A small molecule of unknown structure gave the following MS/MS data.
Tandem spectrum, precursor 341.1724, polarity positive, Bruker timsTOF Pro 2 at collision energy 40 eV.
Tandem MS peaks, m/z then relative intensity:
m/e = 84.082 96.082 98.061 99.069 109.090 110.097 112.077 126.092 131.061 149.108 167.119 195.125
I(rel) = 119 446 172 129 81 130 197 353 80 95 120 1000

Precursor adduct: [M+H]+
What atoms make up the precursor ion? C17H21N6O2+
Determine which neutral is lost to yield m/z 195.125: C8H6N2O
Formula: C17H20N6O2
DBE: 11
Q: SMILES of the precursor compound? OC1(Cn2ccnn2)CCCN(Cc2nc(-c3ccccc3)no2)C1
